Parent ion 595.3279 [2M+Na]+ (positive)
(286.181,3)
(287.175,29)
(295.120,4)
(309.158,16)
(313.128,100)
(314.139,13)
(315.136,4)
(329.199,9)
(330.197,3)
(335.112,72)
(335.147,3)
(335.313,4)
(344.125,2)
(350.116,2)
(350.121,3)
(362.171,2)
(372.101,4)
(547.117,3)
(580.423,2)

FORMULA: C17H22N2O2
INSTRUMENT: Bruker timsTOF Pro 2
COLLISION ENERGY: 20 eV
CCS: 285.4
